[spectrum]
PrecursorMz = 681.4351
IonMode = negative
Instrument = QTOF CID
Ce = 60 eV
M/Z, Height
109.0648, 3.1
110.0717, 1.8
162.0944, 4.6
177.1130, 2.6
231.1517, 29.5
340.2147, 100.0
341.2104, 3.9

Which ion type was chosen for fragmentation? [2M-H]-. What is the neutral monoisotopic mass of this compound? 341.2216. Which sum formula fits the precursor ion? C38H53N10O2-. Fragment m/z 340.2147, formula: C19H26N5O-. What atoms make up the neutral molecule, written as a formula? C19H27N5O. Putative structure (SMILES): CCc1nc(CN2CCN(C(=O)c3ccc(C(C)C)cc3)CC2)n[nH]1.
